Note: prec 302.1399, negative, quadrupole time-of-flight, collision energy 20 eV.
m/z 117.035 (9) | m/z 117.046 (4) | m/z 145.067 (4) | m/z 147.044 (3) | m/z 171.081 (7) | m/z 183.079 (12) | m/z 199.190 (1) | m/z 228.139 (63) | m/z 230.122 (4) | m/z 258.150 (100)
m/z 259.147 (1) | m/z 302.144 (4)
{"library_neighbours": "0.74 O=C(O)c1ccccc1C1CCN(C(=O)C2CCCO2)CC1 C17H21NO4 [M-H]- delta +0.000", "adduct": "[M-H]-", "candidate_formulas": "C8H23FN5O4P (0.0 ppm), C17H21NO4 (+0.4 ppm), C11H22N5O3P (+3.8 ppm), C18H17N5 (-4.0 ppm), C10H18FN7O3 (+5.5 ppm); 23 CHNOPSFCl formulas within 10 ppm", "formula": "C17H21NO4", "precursor_ion": "C17H20NO4-", "smiles": "CCN(Cc1c(C(=O)O)oc2ccccc12)C1CCCOC1"}
